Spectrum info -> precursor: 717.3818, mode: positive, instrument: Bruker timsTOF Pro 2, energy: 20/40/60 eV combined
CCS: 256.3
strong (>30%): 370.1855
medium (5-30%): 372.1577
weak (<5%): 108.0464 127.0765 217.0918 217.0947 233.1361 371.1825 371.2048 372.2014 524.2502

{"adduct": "[2M+Na]+", "formula": "C17H25N5O3", "smiles": "CCCc1n[nH]c(C2CN(C(=O)C3CC(=O)N(C4CC4)C3)CCO2)n1", "name": "1-cyclopropyl-4-[2-(3-propyl-1H-1,2,4-triazol-5-yl)morpholine-4-carbonyl]pyrrolidin-2-one"}
